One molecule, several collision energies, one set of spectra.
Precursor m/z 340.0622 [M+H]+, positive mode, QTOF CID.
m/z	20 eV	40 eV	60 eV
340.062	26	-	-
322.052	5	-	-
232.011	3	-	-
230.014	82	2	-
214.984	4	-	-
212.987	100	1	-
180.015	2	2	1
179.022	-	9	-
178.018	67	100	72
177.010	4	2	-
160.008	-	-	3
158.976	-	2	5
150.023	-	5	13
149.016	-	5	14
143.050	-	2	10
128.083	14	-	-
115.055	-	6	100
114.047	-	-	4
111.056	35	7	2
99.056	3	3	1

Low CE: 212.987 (C10H7Cl2O+) most intense. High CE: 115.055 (C9H7+) most intense.
1. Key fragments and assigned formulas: 230.014 C10H10Cl2NO+; 212.987 C10H7Cl2O+; 150.023 C9H7Cl+; 149.016 C9H6Cl+; 128.083 C5H10N3O+; 115.055 C9H7+; 111.056 C5H7N2O+
2. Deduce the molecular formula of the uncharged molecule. C15H15Cl2N3O2
3. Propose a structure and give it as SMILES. Cc1noc(CCNC(=O)C2CC2c2cccc(Cl)c2Cl)n1
4. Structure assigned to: 2-(2,3-dichlorophenyl)-N-[2-(3-methyl-1,2,4-oxadiazol-5-yl)ethyl]cyclopropane-1-carboxamide
